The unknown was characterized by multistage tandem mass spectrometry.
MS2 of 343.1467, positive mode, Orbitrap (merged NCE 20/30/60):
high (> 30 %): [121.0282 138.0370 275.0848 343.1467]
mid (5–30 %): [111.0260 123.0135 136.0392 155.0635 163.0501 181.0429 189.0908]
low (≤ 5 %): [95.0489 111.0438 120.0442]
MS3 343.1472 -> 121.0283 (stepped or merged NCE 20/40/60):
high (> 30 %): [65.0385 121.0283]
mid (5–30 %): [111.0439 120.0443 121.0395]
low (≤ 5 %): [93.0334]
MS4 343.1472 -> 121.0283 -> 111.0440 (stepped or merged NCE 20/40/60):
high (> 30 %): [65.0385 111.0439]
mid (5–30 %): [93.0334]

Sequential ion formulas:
C19H23N2O2S+ -(C12H18N2S)-> C7H5O2+
adduct: [M+H]+
formula: C19H22N2O2S
smiles: CCc1ccc(C=NNC(=O)c2ccc(OC3CCCC3)cc2)s1
